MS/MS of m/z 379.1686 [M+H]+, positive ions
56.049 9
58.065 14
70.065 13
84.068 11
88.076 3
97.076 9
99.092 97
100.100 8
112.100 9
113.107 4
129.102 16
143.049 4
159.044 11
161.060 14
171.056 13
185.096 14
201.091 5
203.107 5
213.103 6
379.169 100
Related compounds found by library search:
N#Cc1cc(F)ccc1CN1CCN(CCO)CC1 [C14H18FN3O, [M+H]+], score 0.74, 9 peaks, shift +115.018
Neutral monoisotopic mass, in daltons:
378.1613
Assigned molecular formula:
C19H26N2O4S
Identify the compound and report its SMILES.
CCCOc1ccc2cc(S(=O)(=O)N3CCN(CCO)CC3)ccc2c1
MS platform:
Orbitrap ID-X
Which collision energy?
merged NCE 20/45/60
